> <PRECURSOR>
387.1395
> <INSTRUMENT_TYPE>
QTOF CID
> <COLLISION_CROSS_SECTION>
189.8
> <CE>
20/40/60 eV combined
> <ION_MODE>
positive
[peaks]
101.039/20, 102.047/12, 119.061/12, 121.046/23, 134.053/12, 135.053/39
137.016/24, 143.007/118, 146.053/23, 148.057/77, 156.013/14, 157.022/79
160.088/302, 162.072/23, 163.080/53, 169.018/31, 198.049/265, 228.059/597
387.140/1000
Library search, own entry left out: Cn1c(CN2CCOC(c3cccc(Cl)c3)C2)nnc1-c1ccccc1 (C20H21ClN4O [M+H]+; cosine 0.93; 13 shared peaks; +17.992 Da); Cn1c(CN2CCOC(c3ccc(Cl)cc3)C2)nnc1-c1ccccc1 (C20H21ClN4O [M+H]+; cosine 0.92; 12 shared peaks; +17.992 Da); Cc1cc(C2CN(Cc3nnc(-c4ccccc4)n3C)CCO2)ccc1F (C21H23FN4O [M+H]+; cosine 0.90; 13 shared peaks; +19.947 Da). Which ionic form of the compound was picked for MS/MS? [M+H]+. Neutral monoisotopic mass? 386.1310. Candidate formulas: C8H23ClF3N8O2P (0.0 ppm), C20H20ClFN4O (+3.3 ppm), C13H16F6N6O (+8.4 ppm); 134 CHNOPSFCl formulas within 10 ppm. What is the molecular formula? C20H20ClFN4O. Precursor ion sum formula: C20H21ClFN4O+. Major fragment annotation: 228.059 C11H12ClFNO+; 198.049 C10H10ClFN+; 143.007 C7H5ClF+. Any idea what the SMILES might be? Cn1c(CN2CCOC(c3ccc(F)c(Cl)c3)C2)nnc1-c1ccccc1.
